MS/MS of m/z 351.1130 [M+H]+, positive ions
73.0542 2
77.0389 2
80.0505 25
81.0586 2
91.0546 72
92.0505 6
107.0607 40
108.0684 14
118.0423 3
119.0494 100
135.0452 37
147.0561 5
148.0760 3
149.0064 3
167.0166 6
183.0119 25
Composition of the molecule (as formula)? C15H18N4O4S. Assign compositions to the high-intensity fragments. 183.0119 C8H7O3S+, 119.0494 C8H7O+, 107.0607 C6H7N2+, 91.0546 C7H7+, 80.0505 C5H6N+. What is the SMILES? COC1CN(S(=O)(=O)c2cccc3c2OCC3)CC1c1c[nH]nn1. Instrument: Bruker timsTOF Pro 2. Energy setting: 40 eV. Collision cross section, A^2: 178.0.
